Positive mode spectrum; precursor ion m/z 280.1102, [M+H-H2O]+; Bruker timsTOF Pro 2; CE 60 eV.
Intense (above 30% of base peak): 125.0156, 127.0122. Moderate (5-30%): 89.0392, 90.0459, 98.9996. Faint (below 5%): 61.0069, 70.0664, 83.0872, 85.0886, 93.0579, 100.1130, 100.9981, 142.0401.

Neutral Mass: 297.1132
Precursor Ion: C15H19ClNO2+
Fragments: 125.0156 C7H6Cl+, 90.0459 C7H6+, 89.0392 C7H5+
Diagnostic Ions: 125.0156 = chlorobenzyl
Formula: C15H20ClNO3
Rdbe: 6
Groups: carboxylic acid, amide, benzene ring, aryl chloride
Smiles: CC(C)(C(=O)O)C(C)(C)NC(=O)Cc1cccc(Cl)c1
